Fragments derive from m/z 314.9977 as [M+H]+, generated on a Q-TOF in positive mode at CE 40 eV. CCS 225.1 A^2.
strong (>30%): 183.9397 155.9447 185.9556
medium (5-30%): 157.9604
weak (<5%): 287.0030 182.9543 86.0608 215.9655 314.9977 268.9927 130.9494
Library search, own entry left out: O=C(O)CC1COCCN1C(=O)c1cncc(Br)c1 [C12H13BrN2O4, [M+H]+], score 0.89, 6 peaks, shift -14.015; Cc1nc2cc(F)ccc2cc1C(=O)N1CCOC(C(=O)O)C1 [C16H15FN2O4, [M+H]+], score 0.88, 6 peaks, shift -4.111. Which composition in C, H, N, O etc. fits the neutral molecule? C11H11BrN2O4. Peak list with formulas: 287.0030 C10H12BrN2O3+; 185.9556 C6H5BrNO+; 183.9397 C6H3BrNO+; 182.9543 C6H4BrN2+; 157.9604 C5H5BrN+; 155.9447 C5H3BrN+. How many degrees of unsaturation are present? 7. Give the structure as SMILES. O=C(O)C1CN(C(=O)c2cncc(Br)c2)CCO1.
